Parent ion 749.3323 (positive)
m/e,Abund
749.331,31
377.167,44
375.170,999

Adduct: [2M+H]+
Neutral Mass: 374.1622
Formula: C18H23ClN6O
Fragments: 375.170 C18H24ClN6O+
Instrument: Bruker timsTOF Pro 2
Collision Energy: 20 eV
Ccs: 268.2
